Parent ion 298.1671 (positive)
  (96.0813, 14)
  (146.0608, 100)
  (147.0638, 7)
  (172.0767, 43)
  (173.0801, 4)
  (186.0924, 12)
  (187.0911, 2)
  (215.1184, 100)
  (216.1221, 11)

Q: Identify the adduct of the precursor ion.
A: [M+H]+
Q: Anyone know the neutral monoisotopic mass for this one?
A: 297.1590
Q: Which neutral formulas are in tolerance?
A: C16H19N5O (+2.9 ppm), C15H24ClN3O (-3.3 ppm), C12H24FNO6 (+3.6 ppm), C16H27NS2 (+4.5 ppm), C11H19F4N5 (+7.3 ppm); 19 CHNOPSFCl formulas within 10 ppm
Q: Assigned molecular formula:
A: C16H19N5O
Q: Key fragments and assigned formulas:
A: 215.1184 C13H15N2O+, 172.0767 C11H10NO+, 146.0608 C9H8NO+
Q: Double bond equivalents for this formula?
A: 10
Q: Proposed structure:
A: Cn1cnnc1CN1CCCC(c2nc3ccccc3o2)C1
Q: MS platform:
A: Bruker timsTOF Pro 2
Q: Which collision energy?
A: 40 eV
Q: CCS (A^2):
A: 166.5
